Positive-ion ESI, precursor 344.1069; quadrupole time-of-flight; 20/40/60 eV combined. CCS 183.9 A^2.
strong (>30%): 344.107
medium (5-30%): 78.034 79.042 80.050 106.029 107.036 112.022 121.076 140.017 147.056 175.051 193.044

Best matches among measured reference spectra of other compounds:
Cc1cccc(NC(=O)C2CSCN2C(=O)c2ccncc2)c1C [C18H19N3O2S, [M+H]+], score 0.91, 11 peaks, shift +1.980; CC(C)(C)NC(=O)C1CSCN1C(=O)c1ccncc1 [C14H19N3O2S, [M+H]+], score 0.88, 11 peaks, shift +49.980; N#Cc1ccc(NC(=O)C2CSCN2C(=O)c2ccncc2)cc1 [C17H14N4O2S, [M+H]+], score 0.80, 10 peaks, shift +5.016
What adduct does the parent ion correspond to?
[M+H]+
Possible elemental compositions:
C13H20ClF2NO5 (-0.5 ppm), C17H17N3O3S (+1.6 ppm), C9H18F5N3O3S (+2.1 ppm); 77 CHNOPSFCl formulas within 10 ppm
Candidate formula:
C17H17N3O3S
Parent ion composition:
C17H18N3O3S+
MS2 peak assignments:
193.044 C9H9N2OS+, 175.051 C9H7N2O2+, 147.056 C8H7N2O+, 107.036 C6H5NO+, 106.029 C6H4NO+, 80.050 C5H6N+, 79.042 C5H5N+, 78.034 C5H4N+
Propose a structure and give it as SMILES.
C(=O)(c1ccncc1)N1CSCC1C(=O)Nc1ccc(OC)cc1
